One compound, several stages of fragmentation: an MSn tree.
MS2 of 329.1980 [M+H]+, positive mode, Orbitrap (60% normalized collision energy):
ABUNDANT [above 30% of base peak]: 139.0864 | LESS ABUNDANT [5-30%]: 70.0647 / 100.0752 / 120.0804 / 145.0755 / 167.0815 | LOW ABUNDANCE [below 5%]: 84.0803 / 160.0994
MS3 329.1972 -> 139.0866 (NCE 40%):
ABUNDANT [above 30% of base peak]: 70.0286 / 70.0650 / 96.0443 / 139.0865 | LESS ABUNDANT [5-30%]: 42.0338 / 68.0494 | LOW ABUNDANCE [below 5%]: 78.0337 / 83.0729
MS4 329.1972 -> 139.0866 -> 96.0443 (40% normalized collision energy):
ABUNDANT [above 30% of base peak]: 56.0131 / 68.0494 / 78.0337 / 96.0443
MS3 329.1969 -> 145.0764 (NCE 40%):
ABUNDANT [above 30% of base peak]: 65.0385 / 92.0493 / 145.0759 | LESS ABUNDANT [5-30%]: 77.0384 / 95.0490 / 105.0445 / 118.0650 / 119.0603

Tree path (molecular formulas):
C18H25N4O2+ -(C11H14N2O)-> C7H11N2O+ -(C2H5N)-> C5H6NO+
C18H25N4O2+ -(C9H16N2O2)-> C9H9N2+
{"formula": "C18H24N4O2", "name": "2-[2-(4-phenyl-1-piperazinyl)ethyl]tetrahydro-1H-pyrrolo[1,2-c]imidazole-1,3(2H)-dione", "smiles": "O=C1C2CCCN2C(=O)N1CCN1CCN(c2ccccc2)CC1"}
